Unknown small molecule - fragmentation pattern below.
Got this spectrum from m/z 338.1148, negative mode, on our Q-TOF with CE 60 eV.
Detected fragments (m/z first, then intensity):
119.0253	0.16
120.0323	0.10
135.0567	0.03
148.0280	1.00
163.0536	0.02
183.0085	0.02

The [M-H]- assignment implies a neutral mass of 338.1148 + 1.0073 = 339.1221 Da.
Got 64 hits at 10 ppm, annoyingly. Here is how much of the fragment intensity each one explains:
C18H17N3O4 +0.5 ppm, 100%
C11H17N9O2S -1.5 ppm, 100%
C13H18ClN7O2 +3.0 ppm, 100%
C12H18N7O3P +3.5 ppm, 100%
C11H14FN9O3 +5.1 ppm, 100%
Tied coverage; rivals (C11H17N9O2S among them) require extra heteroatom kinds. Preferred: C18H17N3O4, +0.5 ppm, RDBE 12.
My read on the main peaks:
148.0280 C7H4N2O2-, loss of C11H12NO2
135.0567 C7H7N2O-, loss of C11H9NO3
119.0253 C6H3N2O-, loss of C12H13NO3
Structural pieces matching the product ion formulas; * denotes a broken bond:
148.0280 *Nc1ccc2c(c1)oc(=O)n2*
Formula C18H17N3O4 - structure c1cc(NC(=O)C(=O)Nc2ccccc2CC)cc2oc(=O)n(C)c12.
